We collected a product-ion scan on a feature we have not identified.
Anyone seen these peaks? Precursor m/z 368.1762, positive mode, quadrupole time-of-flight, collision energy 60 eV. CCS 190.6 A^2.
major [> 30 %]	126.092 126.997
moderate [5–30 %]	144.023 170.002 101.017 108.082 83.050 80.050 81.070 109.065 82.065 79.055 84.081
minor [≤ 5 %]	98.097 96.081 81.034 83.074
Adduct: [M+H]+
Formula: C16H25N5O3S
Smiles: CC(C)CNC(=O)N1CCCC(CC(=O)Nc2ncc(C(N)=O)s2)C1
